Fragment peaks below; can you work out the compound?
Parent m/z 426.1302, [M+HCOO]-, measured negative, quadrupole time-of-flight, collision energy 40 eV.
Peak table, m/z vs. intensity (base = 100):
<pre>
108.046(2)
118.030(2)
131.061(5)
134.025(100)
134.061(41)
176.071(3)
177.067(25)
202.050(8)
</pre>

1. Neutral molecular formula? C20H19N3O5
2. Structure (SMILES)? NC(=O)C1CN(C(=O)CCCn2c(=O)oc3ccccc32)c2ccccc2O1
